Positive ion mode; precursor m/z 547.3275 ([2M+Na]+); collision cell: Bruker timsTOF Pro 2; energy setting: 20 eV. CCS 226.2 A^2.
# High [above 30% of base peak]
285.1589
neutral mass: 262.1681
formula: C15H22N2O2
